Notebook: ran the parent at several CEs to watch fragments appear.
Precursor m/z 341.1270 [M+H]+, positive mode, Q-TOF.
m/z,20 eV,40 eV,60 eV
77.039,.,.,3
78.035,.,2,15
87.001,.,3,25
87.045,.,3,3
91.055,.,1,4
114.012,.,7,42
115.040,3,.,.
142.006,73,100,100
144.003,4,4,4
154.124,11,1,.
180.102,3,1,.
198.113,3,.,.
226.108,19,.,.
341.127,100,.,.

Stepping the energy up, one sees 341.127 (C16H22ClN2O4+) lose its lead to 142.006 (C6H5ClNO+).
fragments: 226.108 C11H16NO4+; 154.124 C9H16NO+; 142.006 C6H5ClNO+; 114.012 C5H5ClN+; 78.035 C5H4N+
formula: C16H21ClN2O4
smiles: Cn1cc(Cl)cc1C(=O)N1CCC(C2CCC(C(=O)O)O2)CC1
